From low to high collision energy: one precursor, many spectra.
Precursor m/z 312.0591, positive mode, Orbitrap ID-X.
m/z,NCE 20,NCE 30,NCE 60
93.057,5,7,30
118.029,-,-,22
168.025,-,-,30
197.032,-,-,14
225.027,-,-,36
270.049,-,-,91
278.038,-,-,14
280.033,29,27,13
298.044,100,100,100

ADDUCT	[M+H]+
FRAGMENTS	298.044 C12H7F3N3O3+; 280.033 C12H5F3N3O2+; 278.038 C12H6F2N3O3+; 270.049 C11H7F3N3O2+
FORMULA	C13H8F3N3O3
SMILES	COC(=O)c1cnn2c(C(F)(F)F)cc(-c3ccco3)nc12
NAME	methyl 5-(2-furyl)-7-(trifluoromethyl)pyrazolo[1,5-a]pyrimidine-3-carboxylate
